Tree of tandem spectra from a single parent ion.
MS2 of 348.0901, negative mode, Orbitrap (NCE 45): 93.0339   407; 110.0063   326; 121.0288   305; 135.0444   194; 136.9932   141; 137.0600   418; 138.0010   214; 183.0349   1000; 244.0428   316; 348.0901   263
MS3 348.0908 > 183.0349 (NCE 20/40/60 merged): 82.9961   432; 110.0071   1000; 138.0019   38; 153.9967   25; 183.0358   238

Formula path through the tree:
C17H18NO5S- -(C9H9O3)-> C8H9NO2S-
Adduct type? [M-H]-
Write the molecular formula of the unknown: C17H19NO5S
2D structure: CCOC(=O)c1sc(NC(=O)c2c(OC)cccc2OC)cc1C
